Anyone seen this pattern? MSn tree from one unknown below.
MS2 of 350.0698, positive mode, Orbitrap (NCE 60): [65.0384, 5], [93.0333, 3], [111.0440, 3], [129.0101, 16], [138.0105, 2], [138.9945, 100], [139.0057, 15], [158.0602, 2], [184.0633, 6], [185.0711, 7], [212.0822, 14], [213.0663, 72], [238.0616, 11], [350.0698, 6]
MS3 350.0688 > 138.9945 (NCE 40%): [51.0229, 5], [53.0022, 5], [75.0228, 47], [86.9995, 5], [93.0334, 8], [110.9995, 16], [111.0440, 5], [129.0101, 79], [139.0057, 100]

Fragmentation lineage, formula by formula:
C19H13ClN3O2+ -(C12H9N3O)-> C7H4ClO+
Q: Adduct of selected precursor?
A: [M+H]+
Q: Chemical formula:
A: C19H12ClN3O2
Q: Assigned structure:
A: O=C(Nc1cncc(-c2nc3ccccc3o2)c1)c1cccc(Cl)c1
